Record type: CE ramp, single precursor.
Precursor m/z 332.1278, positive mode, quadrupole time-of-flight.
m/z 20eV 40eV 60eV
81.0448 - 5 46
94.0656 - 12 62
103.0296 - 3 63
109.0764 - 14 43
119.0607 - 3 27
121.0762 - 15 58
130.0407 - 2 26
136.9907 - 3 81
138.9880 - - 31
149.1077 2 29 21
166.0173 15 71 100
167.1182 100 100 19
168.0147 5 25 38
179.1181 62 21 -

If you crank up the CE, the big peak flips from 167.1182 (C9H15N2O+) to 166.0173 (C7H5ClN3+).
ADDUCT: [M+H]+
FORMULA: C16H18ClN5O
SMILES: CCn1cc(C2OCCC2CNc2ncc(C#N)cc2Cl)cn1
